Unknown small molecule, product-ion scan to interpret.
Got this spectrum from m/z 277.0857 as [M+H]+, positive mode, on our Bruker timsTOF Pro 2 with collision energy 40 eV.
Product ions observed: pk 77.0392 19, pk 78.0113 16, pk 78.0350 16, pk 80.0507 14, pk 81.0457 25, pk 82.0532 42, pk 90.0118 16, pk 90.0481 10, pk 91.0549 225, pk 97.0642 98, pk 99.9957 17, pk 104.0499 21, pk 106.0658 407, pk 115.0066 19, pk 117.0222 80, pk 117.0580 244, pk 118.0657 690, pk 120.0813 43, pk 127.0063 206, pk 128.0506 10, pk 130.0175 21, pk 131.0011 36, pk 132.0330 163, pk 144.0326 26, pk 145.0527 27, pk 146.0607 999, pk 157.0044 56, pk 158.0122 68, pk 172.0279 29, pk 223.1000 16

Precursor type [M+H]+; M(neutral) = 277.0857 - 1.0073 = 276.0784 Da.
Of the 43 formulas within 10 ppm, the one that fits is C13H13ClN4O (+2.3 ppm, RDBE 9).
Sub-formulas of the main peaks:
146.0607 C9H8NO+, loss of C4H6ClN3
118.0657 C8H8N+, loss of C5H6ClN3O
117.0580 C8H7N+, loss of C5H7ClN3O
106.0658 C7H8N+, loss of C6H6ClN3O
91.0549 C7H7+, loss of C6H7ClN4O
Formula C13H13ClN4O - structure Cn1cc(Cl)c(NC(=O)C2CC2c2ccncc2)n1.
